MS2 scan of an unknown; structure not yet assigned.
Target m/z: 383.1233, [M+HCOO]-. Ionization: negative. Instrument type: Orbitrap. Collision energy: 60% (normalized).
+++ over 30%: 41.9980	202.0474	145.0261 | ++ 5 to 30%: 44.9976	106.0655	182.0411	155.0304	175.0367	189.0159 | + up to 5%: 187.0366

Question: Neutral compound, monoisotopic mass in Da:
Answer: 338.1242
Question: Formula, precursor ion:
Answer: C18H18F3N2O4-
Question: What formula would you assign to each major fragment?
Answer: 106.0655 C7H8N-; 41.9980 CNO-
Question: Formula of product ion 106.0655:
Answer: C7H8N-
Question: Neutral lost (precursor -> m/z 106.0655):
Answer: C11H10F3NO4
Question: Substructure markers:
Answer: 41.9980 = cyanate
Question: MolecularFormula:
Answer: C17H17F3N2O2
Question: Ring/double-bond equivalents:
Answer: 9
Question: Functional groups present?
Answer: alcohol; urea; benzene ring; trifluoromethyl
Question: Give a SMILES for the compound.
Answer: c1cc(C)ccc1NC(=O)NCC(O)c1ccc(C(F)(F)F)cc1
